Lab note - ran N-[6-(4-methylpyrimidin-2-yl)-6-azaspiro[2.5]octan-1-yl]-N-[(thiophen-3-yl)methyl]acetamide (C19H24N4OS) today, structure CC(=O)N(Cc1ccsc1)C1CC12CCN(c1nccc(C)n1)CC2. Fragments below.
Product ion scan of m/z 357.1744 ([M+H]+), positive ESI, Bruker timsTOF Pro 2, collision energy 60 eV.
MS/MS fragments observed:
#m/z	intensité	attribution
80.0506	0.04	C5H6N+
91.0549	0.02	C7H7+
93.0454	0.10	C5H5N2+
95.0611	0.02	C5H7N2+
97.0113	1.00	C5H5S+
122.0719	0.37	C6H8N3+
Ion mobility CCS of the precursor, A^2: 182.7
